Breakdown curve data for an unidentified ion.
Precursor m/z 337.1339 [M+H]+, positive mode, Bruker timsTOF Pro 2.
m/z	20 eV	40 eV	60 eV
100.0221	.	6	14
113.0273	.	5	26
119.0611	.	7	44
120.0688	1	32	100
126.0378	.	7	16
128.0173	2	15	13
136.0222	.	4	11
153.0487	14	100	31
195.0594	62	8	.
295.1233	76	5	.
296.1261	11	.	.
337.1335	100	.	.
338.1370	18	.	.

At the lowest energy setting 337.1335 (C15H21N4O3S+) is the base peak; at the highest, 120.0688 (C7H8N2+) is.
Question: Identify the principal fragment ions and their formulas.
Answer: 295.1233 C13H19N4O2S+; 195.0594 C9H11N2OS+; 153.0487 C7H9N2S+; 136.0222 C7H6NS+; 120.0688 C7H8N2+; 119.0611 C7H7N2+; 100.0221 C4H6NS+
Question: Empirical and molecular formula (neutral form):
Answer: C15H20N4O3S
Question: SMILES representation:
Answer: CC(=O)N(c1nc(Cn2c(C(C)(C)C)noc2=O)cs1)C1CC1
Question: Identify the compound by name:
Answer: N-{4-[(3-tert-butyl-5-oxo-4,5-dihydro-1,2,4-oxadiazol-4-yl)methyl]-1,3-thiazol-2-yl}-N-cyclopropylacetamide
